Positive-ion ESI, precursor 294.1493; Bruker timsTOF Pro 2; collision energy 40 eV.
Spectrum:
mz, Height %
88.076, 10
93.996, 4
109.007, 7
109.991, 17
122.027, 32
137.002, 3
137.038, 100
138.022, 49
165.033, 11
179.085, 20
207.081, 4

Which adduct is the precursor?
[M+H]+
Theoretical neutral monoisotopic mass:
293.1409
Which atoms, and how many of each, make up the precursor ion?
C11H24N3O4S+
What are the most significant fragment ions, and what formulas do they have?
179.085 C6H15N2O2S+; 165.033 C4H9N2O3S+; 138.022 C3H8NO3S+; 137.038 C3H9N2O2S+; 122.027 C3H8NO2S+
Propose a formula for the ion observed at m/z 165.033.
C4H9N2O3S+
Q: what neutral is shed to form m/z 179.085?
C5H9NO2
What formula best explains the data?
C11H23N3O4S
Degrees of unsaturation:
2
Detected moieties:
amide, sulfonamide, morpholine
Canonical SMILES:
CCN(CC(=O)NC(C)C)S(=O)(=O)N1CCOCC1
